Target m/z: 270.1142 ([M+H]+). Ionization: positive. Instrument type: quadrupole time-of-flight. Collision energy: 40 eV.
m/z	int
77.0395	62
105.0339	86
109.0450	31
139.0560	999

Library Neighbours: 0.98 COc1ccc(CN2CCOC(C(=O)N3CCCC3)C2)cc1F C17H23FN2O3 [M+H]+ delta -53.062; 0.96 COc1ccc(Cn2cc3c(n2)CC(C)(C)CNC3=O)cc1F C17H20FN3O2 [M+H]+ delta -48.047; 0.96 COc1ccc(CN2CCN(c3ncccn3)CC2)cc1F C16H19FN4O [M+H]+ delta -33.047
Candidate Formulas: C13H16FNO4 (+2.2 ppm), C7H20N5O2PS (-2.3 ppm), C11H18F3NOS (+3.0 ppm), C13H17ClFN3 (-9.6 ppm); 19 CHNOPSFCl formulas within 10 ppm
Formula: C13H16FNO4
Fragments: 139.0560 C8H8FO+, 109.0450 C7H6F+, 105.0339 C7H5O+
Diagnostic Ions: 109.0450 = fluorobenzyl
Smiles: CCC(NC(=O)Cc1ccc(OC)c(F)c1)C(=O)O
